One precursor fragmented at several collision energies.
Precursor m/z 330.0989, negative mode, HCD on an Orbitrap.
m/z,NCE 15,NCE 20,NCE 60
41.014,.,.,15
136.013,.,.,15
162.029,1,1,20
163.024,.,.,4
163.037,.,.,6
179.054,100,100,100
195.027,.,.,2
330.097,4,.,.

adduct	[M-H]-
fragments	179.054 C5H6F3N4-; 162.029 C5H3F3N3-; 136.013 C3HF3N3-; 41.014 CHN2-
formula	C13H13F4N5O
smiles	Cc1cccc(NC(=O)NC(C)c2nc(C(F)(F)F)n[nH]2)c1F
